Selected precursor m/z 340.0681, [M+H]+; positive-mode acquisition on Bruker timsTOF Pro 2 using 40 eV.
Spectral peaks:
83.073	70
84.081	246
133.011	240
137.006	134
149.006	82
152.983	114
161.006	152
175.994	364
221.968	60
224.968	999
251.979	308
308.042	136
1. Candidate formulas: C15H17NO4S2 (+2.7 ppm), C12H13ClF3N3O3 (+3.2 ppm), C14H14ClN3O5 (-4.1 ppm), C15H18ClN3S2 (-6.6 ppm); 99 CHNOPSFCl formulas within 10 ppm
2. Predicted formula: C15H17NO4S2
3. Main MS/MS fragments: 251.979 C10H6NO3S2+; 224.968 C9H5O3S2+; 175.994 C9H4O2S+; 133.011 C8H5S+; 84.081 C5H10N+
4. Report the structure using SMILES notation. C(=O)(OC)c1sc2ccccc2c1S(=O)(=O)N1CCCCC1
5. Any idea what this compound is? methyl 3-(piperidine-1-sulfonyl)-1-benzothiophene-2-carboxylate
